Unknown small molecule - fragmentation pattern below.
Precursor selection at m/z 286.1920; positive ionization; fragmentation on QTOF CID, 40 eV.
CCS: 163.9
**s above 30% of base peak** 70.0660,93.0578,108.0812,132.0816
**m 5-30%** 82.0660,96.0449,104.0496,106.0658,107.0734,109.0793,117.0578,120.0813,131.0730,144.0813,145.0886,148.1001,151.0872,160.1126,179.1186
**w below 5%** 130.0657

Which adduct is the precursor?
[M+H]+
Calculate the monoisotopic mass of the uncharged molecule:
285.1841
Which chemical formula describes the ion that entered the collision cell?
C17H24N3O+
What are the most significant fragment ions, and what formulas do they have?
132.0816 C9H10N+; 108.0812 C7H10N+; 93.0578 C6H7N+
Interpret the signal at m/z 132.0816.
C9H10N+
Precursor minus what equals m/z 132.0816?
C8H14N2O
Key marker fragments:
70.0660 = pyrrolinium (proline/pyrrolidine immonium)
Formula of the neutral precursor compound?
C17H23N3O
Note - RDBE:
8
Which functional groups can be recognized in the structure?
amide; aniline nitrogen; nitrile; benzene ring; pyrrolidine
Proposed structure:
C1CN(C(=O)CC(C)(C)C#N)CC1N(C)c1ccccc1
